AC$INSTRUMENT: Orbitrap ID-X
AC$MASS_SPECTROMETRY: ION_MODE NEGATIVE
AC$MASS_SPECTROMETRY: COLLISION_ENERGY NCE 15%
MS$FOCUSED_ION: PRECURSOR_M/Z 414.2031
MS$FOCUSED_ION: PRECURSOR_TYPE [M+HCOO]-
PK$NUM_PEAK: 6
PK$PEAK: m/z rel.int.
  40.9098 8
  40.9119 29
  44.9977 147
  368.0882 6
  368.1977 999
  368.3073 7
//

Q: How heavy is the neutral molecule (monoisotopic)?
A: 369.2052
Q: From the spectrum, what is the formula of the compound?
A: C21H27N3O3
Q: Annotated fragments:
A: 368.1977 C21H26N3O3-
Q: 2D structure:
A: C1(Cc2c[nH]c3ccccc23)COCCN1C(=O)C(C)NC(=O)C1CCC1
